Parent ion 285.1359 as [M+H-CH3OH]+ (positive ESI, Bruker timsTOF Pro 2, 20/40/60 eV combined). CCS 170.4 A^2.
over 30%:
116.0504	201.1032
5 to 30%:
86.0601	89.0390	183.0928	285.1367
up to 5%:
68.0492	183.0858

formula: C16H20N4O3
smiles: COc1cc(C)ccc1C(=O)NCC1CCOC1c1ncn[nH]1
